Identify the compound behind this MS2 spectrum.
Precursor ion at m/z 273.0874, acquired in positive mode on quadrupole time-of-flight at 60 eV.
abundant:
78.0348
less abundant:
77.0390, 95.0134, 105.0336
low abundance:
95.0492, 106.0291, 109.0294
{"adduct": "[M+H]+", "neutral_mass": "272.0797", "precursor_ion": "C14H13N2O4+", "formula": "C14H12N2O4", "groups": "carboxylic acid; amide; pyridine; furan", "smiles": "O=C(O)C1c2ccoc2CCN1C(=O)c1ccccn1"}
